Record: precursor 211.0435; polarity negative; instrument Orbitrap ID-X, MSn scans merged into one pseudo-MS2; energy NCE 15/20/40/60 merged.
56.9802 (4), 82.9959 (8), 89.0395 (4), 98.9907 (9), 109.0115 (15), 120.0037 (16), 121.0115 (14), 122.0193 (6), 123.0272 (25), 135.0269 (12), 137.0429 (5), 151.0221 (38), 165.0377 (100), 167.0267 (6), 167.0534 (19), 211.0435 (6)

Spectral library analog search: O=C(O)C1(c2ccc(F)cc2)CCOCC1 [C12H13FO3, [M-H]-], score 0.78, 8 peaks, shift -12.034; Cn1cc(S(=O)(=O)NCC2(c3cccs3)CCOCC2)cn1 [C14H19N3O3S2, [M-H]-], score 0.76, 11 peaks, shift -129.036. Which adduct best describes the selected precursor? [M-H]-. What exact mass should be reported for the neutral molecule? 212.0507. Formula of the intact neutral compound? C10H12O3S. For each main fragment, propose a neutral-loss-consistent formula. 167.0534 C9H11OS-; 165.0377 C9H9OS-; 151.0221 C8H7OS-; 135.0269 C8H7S-; 123.0272 C7H7S-; 121.0115 C7H5S-; 120.0037 C7H4S-; 109.0115 C6H5S-. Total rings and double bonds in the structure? 5. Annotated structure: O=C(O)C1(c2cccs2)CCOCC1.
